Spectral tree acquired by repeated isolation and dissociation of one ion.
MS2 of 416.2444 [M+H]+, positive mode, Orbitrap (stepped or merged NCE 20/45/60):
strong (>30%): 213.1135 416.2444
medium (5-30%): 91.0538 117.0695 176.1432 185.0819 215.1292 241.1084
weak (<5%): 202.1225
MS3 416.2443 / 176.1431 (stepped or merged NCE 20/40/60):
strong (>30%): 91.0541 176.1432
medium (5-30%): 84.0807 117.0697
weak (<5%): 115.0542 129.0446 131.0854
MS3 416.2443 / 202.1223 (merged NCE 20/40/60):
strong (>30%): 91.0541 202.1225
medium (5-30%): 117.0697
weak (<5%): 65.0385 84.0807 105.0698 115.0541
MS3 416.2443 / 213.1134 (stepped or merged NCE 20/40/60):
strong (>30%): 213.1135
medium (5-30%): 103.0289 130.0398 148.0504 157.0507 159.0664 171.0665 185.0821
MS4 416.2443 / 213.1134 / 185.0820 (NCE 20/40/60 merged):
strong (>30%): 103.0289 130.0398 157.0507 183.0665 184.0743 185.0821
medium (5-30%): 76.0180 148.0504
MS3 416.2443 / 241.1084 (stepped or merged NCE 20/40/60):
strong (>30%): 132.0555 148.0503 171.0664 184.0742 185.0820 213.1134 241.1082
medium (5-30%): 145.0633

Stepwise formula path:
C25H30N5O+, minus C13H12N4O gives C12H18N+
C25H30N5O+, minus C12H14N4 gives C13H16NO+
C25H30N5O+, minus C13H17NO gives C12H13N4+, minus C2H4 gives C10H9N4+
C25H30N5O+, minus C12H17N gives C13H13N4O+
Formula	C25H29N5O
Name	3-(4-BENZYLPIPERIDINE-1-CARBONYL)-1-{PYRIDO[2,3-B]PYRAZIN-7-YL}PIPERIDINE
Smiles	O=C(C1CCCN(c2cnc3nccnc3c2)C1)N1CCC(Cc2ccccc2)CC1
